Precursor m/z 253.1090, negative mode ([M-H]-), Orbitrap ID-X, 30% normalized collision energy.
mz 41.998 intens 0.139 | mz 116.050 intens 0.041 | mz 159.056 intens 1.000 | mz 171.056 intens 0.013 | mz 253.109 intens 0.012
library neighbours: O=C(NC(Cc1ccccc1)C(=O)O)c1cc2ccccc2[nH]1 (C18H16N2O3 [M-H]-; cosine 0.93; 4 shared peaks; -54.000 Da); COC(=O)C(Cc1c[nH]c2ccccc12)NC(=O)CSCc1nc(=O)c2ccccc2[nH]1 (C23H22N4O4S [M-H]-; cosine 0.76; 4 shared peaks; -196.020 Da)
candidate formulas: C14H14N4O (-1.9 ppm), C13H18O5 (+3.4 ppm), C11H20F2O2S (+4.2 ppm), C11H23FOS2 (-4.6 ppm); 9 CHNOPSFCl formulas within 5 ppm
formula: C14H14N4O
smiles: Cc1cc(CNC(=O)c2cc3ccccc3[nH]2)n[nH]1
